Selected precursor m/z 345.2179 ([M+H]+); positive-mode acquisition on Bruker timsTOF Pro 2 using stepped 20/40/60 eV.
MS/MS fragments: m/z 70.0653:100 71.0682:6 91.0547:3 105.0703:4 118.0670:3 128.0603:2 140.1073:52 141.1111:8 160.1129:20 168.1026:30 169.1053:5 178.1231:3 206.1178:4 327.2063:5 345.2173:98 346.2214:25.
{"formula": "C20H28N2O3", "smiles": "CCCC(=O)N1CCCC1C(=O)N1CC(C)OC(c2ccccc2)C1", "name": "1-[2-(2-methyl-6-phenylmorpholine-4-carbonyl)pyrrolidin-1-yl]butan-1-one"}
